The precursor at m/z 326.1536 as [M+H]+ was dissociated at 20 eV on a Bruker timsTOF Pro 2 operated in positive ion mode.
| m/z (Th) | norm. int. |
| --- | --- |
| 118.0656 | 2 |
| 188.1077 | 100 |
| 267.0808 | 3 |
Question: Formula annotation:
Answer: C15H23N3O3S
Question: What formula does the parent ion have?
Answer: C15H24N3O3S+
Question: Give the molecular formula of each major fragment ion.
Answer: 188.1077 C12H14NO+
Question: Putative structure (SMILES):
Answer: c1(CNS(=O)(=O)N(C)CC)ccc(CN2CCCC2=O)cc1
Question: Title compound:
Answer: 1-{[4-({[ethyl(methyl)sulfamoyl]amino}methyl)phenyl]methyl}pyrrolidin-2-one
